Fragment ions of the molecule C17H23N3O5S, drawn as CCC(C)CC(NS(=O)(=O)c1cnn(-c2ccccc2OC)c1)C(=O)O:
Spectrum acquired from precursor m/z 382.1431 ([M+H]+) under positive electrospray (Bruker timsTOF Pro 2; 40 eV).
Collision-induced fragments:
(91.055 | 21); (115.055 | 33); (121.053 | 26); (134.061 | 100); (173.072 | 67); (175.085 | 13); (237.033 | 40)
